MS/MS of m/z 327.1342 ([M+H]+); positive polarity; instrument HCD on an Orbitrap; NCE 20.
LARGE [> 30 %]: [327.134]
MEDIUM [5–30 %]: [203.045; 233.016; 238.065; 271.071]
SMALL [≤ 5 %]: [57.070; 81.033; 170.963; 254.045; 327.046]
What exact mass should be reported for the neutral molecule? 326.1267. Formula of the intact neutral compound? C18H18N2O4. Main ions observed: 271.071 C14H11N2O4+; 203.045 C10H7N2O3+; 57.070 C4H9+. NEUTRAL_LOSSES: C4H8 (butene) to 271.071. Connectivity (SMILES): CC(C)CNC(=O)c1ccc2c(c1)C(=O)N(Cc1ccco1)C2=O. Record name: 2-(2-furylmethyl)-N-isobutyl-1,3-dioxo-5-isoindolinecarboxamide.
